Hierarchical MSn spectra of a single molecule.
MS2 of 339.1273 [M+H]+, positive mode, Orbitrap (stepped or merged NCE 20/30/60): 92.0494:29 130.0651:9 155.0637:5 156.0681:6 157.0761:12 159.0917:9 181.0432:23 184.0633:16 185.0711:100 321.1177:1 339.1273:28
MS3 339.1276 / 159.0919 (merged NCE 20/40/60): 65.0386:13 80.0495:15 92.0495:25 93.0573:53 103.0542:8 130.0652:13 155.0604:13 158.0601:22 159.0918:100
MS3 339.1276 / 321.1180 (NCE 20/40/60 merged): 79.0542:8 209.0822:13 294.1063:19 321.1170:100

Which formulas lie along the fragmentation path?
C18H19N4OS+, minus C8H8N2OS gives C10H11N2+
C18H19N4OS+, minus H2O gives C18H17N4S+
FORMULA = C18H18N4OS
SMILES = C1CCc2nc(NC(=O)c3cccn3Cc3ccncc3)sc2C1
